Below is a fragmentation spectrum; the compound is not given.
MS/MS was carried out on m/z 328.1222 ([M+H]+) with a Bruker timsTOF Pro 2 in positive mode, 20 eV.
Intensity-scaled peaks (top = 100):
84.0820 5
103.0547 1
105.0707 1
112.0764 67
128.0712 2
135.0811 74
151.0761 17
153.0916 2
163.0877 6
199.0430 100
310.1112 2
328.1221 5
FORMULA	C15H21NO5S
SMILES	COc1cc(C)c(S(=O)(=O)N(C)C2CC(C(=O)O)C2)c(C)c1
